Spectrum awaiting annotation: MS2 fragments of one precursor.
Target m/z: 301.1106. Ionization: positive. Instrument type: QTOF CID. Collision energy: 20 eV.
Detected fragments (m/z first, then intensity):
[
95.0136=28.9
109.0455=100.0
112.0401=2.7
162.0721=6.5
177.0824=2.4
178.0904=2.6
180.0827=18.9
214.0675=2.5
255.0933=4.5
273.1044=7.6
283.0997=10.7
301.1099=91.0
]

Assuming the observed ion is [M+H]+, M is 301.1106 - 1.0073 = 300.1033 Da.
Mass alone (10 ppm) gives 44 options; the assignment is C15H13FN4O2, error +3.6 ppm, RDBE 11.
Product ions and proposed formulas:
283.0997 C15H12FN4O+, loss of water (H2O)
109.0455 C7H6F+, loss of C8H8N4O2; fluorobenzyl
95.0136 C5H3O2+, loss of C10H11FN4
Cleavage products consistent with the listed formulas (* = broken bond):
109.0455 *Cc1ccccc1F
95.0136 *C(=O)c1ccoc1
Pretty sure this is Cc1c(NC(=O)c2ccoc2)nnn1Cc1ccccc1F - formula checks out as C15H13FN4O2.
